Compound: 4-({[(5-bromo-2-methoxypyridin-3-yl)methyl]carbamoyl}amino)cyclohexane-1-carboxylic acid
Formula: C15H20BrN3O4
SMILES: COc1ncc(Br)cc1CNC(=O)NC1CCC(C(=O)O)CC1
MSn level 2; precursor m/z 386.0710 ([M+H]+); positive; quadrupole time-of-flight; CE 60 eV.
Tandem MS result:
(79.0549 53); (81.0704 221); (90.0345 223); (91.0421 254); (92.0495 42); (93.0581 105); (126.0917 175); (130.9495 20); (142.9494 88); (169.9601 1000); (171.9759 157); (187.9703 75); (199.9713 165)
